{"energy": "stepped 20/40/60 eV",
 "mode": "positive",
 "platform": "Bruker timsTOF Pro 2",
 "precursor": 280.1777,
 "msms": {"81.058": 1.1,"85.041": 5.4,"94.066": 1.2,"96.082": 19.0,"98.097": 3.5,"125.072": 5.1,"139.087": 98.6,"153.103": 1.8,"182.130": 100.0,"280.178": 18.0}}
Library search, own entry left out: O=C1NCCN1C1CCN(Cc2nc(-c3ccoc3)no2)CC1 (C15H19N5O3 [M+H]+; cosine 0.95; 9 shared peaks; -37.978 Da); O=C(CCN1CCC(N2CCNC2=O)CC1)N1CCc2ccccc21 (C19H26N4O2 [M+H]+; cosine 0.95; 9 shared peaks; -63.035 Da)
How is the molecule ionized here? [M+H]+
Anyone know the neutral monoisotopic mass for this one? 279.1695
Which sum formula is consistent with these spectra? C13H21N5O2
Looking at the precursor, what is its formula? C13H22N5O2+
Key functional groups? tertiary amine, urea, piperidine
Top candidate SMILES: CCc1noc(CN2CCC(N3CCNC3=O)CC2)n1
Which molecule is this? 1-{1-[(3-ethyl-1,2,4-oxadiazol-5-yl)methyl]piperidin-4-yl}imidazolidin-2-one
